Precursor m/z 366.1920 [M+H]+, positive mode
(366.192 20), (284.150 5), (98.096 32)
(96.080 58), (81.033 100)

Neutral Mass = 365.1852
Formula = C20H23N5O2
Precursor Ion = C20H24N5O2+
Smiles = C1(N(Cc2ccco2)C(=O)c2cccc(-n3cccn3)n2)CCN(C)CC1
Instrument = Orbitrap ID-X
Collision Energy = NCE 20
